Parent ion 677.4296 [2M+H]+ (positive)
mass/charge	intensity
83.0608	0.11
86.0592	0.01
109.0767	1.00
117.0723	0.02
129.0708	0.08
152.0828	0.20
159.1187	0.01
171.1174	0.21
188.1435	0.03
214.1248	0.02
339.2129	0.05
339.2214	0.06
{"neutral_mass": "338.2107", "formula": "C20H26N4O", "fragments": "171.1174 C13H15+, 152.0828 C7H10N3O+, 129.0708 C10H9+, 109.0767 C6H9N2+, 83.0608 C4H7N2+", "smiles": "CC(NC(=O)NCC1CC12CCCc1ccccc12)c1cnn(C)c1", "instrument": "Bruker timsTOF Pro 2", "collision_energy": "60 eV", "ccs": "260.5"}
